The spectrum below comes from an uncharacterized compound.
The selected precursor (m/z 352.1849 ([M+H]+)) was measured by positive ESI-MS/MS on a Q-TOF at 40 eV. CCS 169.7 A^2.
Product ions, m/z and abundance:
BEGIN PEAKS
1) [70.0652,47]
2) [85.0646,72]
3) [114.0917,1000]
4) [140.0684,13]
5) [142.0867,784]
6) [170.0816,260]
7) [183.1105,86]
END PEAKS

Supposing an [M+H]+ ion, M works out to 352.1849 - 1.0073 = 351.1776 Da.
Even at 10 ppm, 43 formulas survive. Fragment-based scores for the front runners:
C10H22FN9O4 -0.7 ppm, 100%
C15H24F3N3O3 +1.8 ppm, 100%
C13H21N9O3 +2.5 ppm, 100%
C12H25N5O7 +6.3 ppm, 100%
Both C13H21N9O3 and C15H24F3N3O3 rationalize the MS/MS pattern to the same extent, and the correct formula is C15H24F3N3O3 (+1.8 ppm, RDBE 4).
Top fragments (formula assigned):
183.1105 C7H14F3N2+, loss of C8H11NO3
170.0816 C8H12NO3+, loss of C7H13F3N2
142.0867 C7H12NO2+, loss of C8H13F3N2O
114.0917 C6H12NO+, loss of C9H13F3N2O2
85.0646 C5H9O+, loss of C10H16F3N3O2
70.0652 C4H8N+, loss of C11H17F3N2O3
Putative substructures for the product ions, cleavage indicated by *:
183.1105 *N1CCCN(CC(F)(F)F)CC1
170.0816 *C(=O)CN1CCCCC(O)C1=O
142.0867 *CN1CCCCC(O)C1=O
85.0646 *CCCCC(*)O
Annotation: C(N1CCCN(C(=O)CN2CCCCC(O)C2=O)CC1)C(F)(F)F, C15H24F3N3O3
